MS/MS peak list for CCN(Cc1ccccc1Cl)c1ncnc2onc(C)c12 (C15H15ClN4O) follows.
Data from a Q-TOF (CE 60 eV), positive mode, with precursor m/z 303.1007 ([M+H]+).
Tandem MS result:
125.016 100 <C7H6Cl+>; 89.040 31 <C7H5+>; 99.001 19; 148.052 2
